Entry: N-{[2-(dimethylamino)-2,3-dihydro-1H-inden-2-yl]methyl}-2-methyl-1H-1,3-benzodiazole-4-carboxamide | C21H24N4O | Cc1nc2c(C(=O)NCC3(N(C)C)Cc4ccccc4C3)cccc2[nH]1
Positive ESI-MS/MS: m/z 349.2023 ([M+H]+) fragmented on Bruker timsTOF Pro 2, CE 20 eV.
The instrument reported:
   Ion m/z  abundance
  349.2032        100
  129.0705         90
  304.1453         69
  159.0560         21
  188.0824         17
  176.0827          8
  145.0768          5
